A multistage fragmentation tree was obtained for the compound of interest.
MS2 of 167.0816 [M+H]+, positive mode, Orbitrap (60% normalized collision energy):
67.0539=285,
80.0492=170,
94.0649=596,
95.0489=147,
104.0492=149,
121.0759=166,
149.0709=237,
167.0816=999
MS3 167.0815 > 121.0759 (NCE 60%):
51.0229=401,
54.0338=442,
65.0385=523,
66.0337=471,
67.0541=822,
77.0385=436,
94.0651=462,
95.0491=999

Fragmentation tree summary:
C8H11N2O2+ -(CH2O2)-> C7H9N2+
1. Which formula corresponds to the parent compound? C8H10N2O2
2. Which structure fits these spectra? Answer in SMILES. O=C(O)c1ncn2c1CCCC2
3. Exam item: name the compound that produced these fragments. 5H,6H,7H,8H-imidazo[1,5-a]pyridine-1-carboxylic acid
